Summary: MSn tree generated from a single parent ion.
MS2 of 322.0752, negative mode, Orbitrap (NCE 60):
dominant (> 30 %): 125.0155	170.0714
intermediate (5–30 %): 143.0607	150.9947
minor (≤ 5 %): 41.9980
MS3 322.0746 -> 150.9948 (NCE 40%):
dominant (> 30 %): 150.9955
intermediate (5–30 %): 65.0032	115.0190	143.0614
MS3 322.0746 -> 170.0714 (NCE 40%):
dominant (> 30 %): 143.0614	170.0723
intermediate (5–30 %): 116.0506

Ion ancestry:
C18H13ClN3O- -(C10H9N3)-> C8H4ClO-
C18H13ClN3O- -(C8H5ClO)-> C10H8N3-
Give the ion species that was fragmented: [M-H]-
Best-fit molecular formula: C18H14ClN3O
Any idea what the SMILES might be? O=C(Cc1ccc(Cl)cc1)Nc1cnc(-c2ccccc2)nc1
